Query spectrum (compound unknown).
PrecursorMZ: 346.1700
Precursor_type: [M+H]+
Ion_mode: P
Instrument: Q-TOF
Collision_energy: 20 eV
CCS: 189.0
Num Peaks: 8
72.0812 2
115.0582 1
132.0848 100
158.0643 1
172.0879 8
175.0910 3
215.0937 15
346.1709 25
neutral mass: 345.1623
formula: C17H23N5OS
rdbe: 9
groups: urea, thioether, benzene ring
smiles: CC(NC(=O)N1CCSC(C)(C)C1)c1cccc(-n2cncn2)c1
